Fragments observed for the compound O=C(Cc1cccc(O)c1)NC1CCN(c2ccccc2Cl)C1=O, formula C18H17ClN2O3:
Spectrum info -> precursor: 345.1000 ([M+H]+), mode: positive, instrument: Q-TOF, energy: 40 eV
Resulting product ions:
# minor (<5%)
138.011 [C7H5ClN+] 77.039 [C6H5+] 166.042 [C9H9ClN+]
# intermediate (5-30%)
107.050 [C7H7O+] 194.037 [C10H9ClNO+] 211.065 [C10H12ClN2O+]
# dominant (>30%)
140.027 [C7H7ClN+]
CCS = 179.7
